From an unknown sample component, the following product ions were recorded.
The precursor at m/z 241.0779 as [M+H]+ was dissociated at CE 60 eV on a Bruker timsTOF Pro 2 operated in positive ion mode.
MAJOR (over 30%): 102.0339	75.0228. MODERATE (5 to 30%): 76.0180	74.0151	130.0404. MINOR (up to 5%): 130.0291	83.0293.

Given [M+H]+, one obtains M = 241.0779 - 1.0073 = 240.0706 Da.
Only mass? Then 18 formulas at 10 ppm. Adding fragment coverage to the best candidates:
C11H10F2N2O2 -1.7 ppm, 100%
C14H9FN2O +3.1 ppm, 100%
C14H12N2S -6.2 ppm, 93%
C17H8N2 +7.8 ppm, 93%
C7H6F2N8 +9.5 ppm, 100%
The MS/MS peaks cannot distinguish C14H9FN2O from C7H6F2N8. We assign C14H9FN2O (+3.1 ppm error, RDBE 11).
Formulas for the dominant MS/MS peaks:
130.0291 C8H4NO+, loss of C6H6FN
102.0339 C7H4N+, loss of C7H6FNO
75.0228 C6H3+, loss of C8H7FN2O
74.0151 C6H2+, loss of C8H8FN2O
Substructures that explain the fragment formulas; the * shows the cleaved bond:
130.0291 *C(=O)c1cccc(C#N)c1
102.0339 *c1cccc(C#N)c1
The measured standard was 3-cyano-N-(2-fluorophenyl)benzamide (C14H9FN2O), SMILES N#Cc1cccc(C(=O)Nc2ccccc2F)c1.
